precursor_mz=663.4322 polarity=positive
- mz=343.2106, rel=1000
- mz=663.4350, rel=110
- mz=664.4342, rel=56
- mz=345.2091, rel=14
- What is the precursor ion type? [2M+Na]+
- So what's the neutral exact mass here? 320.2212
- Determine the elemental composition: C17H28N4O2
- Instrument: Bruker timsTOF Pro 2
- CE: 20 eV
- CCS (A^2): 279.3
